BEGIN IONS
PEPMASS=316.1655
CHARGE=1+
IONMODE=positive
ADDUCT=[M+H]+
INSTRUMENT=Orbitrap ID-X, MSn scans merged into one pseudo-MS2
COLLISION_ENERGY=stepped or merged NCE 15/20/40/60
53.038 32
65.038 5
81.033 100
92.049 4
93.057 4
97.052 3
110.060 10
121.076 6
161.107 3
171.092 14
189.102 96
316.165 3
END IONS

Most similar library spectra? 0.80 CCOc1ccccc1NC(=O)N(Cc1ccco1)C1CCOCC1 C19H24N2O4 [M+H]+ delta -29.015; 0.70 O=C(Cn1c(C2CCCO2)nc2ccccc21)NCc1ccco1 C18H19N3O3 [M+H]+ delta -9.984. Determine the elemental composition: C17H21N3O3. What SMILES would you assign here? C(c1ccco1)N(Cc1ccccn1)C(=O)NC1CCOCC1.
